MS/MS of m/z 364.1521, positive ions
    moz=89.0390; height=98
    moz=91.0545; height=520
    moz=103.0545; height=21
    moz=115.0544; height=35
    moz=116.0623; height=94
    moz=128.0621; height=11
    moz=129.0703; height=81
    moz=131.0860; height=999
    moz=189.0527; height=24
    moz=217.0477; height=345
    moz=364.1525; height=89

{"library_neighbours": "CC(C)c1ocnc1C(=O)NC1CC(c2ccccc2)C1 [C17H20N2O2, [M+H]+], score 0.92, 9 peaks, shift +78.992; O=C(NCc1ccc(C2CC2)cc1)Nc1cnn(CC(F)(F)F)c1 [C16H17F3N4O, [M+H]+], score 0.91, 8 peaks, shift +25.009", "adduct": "[M+H]+", "candidate_formulas": "C20H20F3NO2 (+0.6 ppm), C15H21ClF3N5 (+2.9 ppm), C13H17F4N7O (+4.8 ppm), C10H24F2N5O5P (-9.6 ppm), C17H24ClF2NO3 (+9.8 ppm); 79 CHNOPSFCl formulas within 10 ppm", "formula": "C20H20F3NO2", "fragments": "217.0477 C10H8F3O2+; 131.0860 C10H11+; 129.0703 C10H9+; 116.0623 C9H8+; 115.0544 C9H7+; 91.0545 C7H7+; 89.0390 C7H5+", "diagnostic_ions": "91.0545 = benzyl/tropylium", "groups": "amide; benzene ring; trifluoromethyl", "smiles": "c1ccc(C(NC(=O)c2ccc(COCC(F)(F)F)cc2)C2CC2)cc1", "instrument": "Bruker timsTOF Pro 2", "collision_energy": "stepped 20/40/60 eV", "ccs": "190.6"}
